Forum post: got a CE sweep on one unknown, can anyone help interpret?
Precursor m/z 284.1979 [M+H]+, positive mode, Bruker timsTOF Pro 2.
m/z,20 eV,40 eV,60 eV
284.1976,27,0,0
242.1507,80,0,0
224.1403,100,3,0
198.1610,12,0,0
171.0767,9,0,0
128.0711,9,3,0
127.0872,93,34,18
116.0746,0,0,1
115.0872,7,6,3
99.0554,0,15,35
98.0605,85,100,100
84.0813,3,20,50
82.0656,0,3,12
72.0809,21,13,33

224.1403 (C11H18N3O2+) dominates at low energy and 98.0605 (C5H8NO+) at high energy.
Question: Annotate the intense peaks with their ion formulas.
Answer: 242.1507 C11H20N3O3+; 224.1403 C11H18N3O2+; 198.1610 C10H20N3O+; 127.0872 C6H11N2O+; 99.0554 C4H7N2O+; 98.0605 C5H8NO+; 84.0813 C5H10N+; 82.0656 C5H8N+
Question: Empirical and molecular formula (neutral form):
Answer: C14H25N3O3
Question: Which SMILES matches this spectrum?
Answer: CC(C)OC(=O)N1CCC(NC(=O)N2CCCC2)CC1
